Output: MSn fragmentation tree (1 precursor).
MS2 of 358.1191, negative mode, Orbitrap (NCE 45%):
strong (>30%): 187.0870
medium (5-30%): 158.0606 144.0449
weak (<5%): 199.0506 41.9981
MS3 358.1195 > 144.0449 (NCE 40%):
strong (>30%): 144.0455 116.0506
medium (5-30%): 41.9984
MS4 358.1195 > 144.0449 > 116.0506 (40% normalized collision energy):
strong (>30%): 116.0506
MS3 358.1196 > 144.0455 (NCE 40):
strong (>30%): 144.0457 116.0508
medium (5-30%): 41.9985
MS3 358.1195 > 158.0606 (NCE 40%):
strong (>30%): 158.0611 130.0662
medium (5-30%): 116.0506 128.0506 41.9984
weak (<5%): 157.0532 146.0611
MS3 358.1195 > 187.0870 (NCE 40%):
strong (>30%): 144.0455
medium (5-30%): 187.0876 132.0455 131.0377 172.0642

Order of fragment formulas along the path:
C21H16N3O3- -(C12H10N2O2)-> C9H6NO- -(CO)-> C8H6N-
C21H16N3O3- -(C11H8N2O2)-> C10H8NO-
C21H16N3O3- -(C10H5NO2)-> C11H11N2O-
Q: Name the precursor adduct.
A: [M-H]-
Q: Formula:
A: C21H17N3O3
Q: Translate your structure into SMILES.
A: O=C(c1c[nH]c(=O)c2ccccc12)N1CCC2(C1)C(=O)Nc1ccccc12
